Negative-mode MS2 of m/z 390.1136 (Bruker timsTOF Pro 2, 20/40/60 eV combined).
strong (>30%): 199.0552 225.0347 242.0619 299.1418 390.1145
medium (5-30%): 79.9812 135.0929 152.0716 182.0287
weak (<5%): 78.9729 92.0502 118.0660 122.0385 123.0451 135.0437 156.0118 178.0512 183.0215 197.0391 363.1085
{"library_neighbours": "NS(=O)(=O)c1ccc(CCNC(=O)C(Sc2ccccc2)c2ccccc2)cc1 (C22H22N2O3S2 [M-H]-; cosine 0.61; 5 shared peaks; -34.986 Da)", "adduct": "[M-H]-", "candidate_formulas": "C13H24F3N3O3S2 (-0.6 ppm), C10H21Cl2F2N9O (-1.4 ppm), C18H21N3O5S (+1.8 ppm); 133 CHNOPSFCl formulas within 10 ppm", "formula": "C18H21N3O5S", "precursor_ion": "C18H20N3O5S-", "fragments": "299.1418 C17H19N2O3-; 182.0287 C8H8NO2S-; 135.0929 C8H11N2-", "groups": "sulfonamide; urea; benzene ring", "smiles": "c1cc(C(C)NC(=O)NCCc2ccc3c(c2)OCO3)cc(S(N)(=O)=O)c1"}
